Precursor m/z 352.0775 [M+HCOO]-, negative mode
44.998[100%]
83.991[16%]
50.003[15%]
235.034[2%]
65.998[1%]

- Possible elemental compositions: C8H13F4N3O5 (+0.5 ppm), C14H14FN3O2S (+0.7 ppm), C9H15ClFN7S (+3.5 ppm); 25 CHNOPSFCl formulas within 5 ppm
- MolecularFormula: C14H14FN3O2S
- What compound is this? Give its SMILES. C(=O)(NCc1ccccc1F)c1csc(C(=O)NCC)n1
- MS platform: Orbitrap ID-X
- CE: 60% (normalized)
